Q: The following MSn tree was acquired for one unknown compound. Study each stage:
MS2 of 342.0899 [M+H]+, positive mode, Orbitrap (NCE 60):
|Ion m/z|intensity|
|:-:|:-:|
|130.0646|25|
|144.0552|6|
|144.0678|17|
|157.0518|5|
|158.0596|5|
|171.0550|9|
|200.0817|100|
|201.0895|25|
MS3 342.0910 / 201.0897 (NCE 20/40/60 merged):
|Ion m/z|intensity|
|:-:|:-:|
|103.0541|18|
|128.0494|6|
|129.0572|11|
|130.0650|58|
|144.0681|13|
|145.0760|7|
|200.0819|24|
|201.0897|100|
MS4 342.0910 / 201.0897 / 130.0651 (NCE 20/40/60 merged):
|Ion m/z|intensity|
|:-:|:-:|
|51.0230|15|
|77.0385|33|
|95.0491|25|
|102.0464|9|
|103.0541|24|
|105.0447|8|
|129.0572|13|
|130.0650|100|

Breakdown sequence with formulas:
C17H16N3O3S+, minus C6H5O2S gives C11H11N3O+
Question: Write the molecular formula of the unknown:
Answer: C17H15N3O3S
Question: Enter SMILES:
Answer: c1ccc(S(=O)(=O)Nc2ccccc2-c2ccc(=O)n(C)n2)cc1
